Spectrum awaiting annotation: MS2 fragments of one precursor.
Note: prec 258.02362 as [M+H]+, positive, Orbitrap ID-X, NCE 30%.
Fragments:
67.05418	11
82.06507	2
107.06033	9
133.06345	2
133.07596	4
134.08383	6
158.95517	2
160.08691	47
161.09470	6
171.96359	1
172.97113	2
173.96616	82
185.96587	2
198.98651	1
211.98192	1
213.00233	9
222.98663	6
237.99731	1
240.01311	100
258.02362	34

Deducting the [M+H]+ adduct from the precursor gives 258.02362 - 1.0073 = 257.0163 Da.
Elemental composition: C9H12BrN3O, -0.1 ppm, RDBE 5.
Explained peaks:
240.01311 C9H11BrN3+, loss of water (H2O)
222.98663 C9H8BrN2+, loss of H5NO
173.96616 C4H5BrN3+, loss of C5H8O
161.09470 C9H11N3+, loss of BrH2O
160.08691 C9H10N3+, loss of BrH3O
67.05418 C5H7+, loss of C4H6BrN3O
Fragment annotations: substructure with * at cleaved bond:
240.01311 *C1(CNc2ncncc2Br)CCC1
173.96616 *Nc1ncncc1Br
161.09470 *c1cncnc1NCC1(*)CCC1
160.08691 *c1cncnc1NCC1(*)CCC1
Match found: C9H12BrN3O / OC1(CNc2ncncc2Br)CCC1
